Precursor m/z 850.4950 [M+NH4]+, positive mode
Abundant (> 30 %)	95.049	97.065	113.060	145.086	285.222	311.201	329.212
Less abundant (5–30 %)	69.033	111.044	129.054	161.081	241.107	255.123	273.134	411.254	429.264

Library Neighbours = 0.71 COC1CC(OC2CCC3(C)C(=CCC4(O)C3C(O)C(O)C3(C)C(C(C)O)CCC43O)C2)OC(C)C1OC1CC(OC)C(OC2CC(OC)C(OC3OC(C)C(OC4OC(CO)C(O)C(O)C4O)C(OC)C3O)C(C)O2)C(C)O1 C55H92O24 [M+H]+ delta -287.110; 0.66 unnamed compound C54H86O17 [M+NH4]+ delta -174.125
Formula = C45H68O14
Precursor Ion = C45H72NO14+
Fragments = 329.212 C21H29O3+; 311.201 C21H27O2+; 285.222 C20H29O+; 273.134 C13H21O6+; 145.086 C7H13O3+; 113.060 C6H9O2+; 97.065 C6H9O+; 95.049 C6H7O+
Class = Steroids and steroid derivatives / Steroid esters
Np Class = Terpenoids > Steroids > Pregnane steroids
Name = Marsdenoside B
Smiles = O(C)C1C(O)C(C)OC(OC2C(C)OC(OC3CCC4(C)C(CCC56OC57CCC(C(C)=O)C7(C)C(OC(=O)C(C)=CC)C(OC(=O)C(C)=CC)C46)C3)CC2OC)C1O
Reported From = Marsdenia tenacissima
Instrument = Orbitrap ID-X
Collision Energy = NCE 15
